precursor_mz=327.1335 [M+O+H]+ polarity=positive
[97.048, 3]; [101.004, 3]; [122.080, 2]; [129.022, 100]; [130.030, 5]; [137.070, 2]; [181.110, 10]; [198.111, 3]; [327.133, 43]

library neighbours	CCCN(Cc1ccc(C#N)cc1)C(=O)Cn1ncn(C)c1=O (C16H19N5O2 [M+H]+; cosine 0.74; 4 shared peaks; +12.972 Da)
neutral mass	310.1309
formula	C13H19ClN6O
groups	methoxy; tertiary amine; pyrrolidine; pyrazole; aryl chloride
smiles	C1(c2cn(C)nn2)CN(Cc2c(Cl)cnn2C)CC1OC
instrument	Bruker timsTOF Pro 2
collision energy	stepped 20/40/60 eV
ccs	171.1
